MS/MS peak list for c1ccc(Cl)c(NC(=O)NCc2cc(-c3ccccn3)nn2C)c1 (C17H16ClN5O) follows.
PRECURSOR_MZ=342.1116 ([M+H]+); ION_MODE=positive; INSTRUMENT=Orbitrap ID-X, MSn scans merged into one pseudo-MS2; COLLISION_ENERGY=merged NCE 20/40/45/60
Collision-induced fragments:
[(342.1113,95)(C17H17ClN5O+)  (215.0927,100)(C11H11N4O+)  (189.1133,9)(C10H13N4+)  (172.0868,66)(C10H10N3+)  (160.0868,39)(C9H10N3+)  (131.0602,3)(C8H7N2+)  (130.0650,39)  (129.0571,26)  (128.0493,38)  (117.0572,15)  (105.0446,5)(C6H5N2+)  (103.0541,5)  (102.0462,4)  (96.0442,8)  (95.0490,5)  (89.0385,4)  (78.0337,6)(C5H4N+)  (77.0384,3)(C6H5+)  (68.0493,3)  (56.0130,7)(C2H2NO+)]
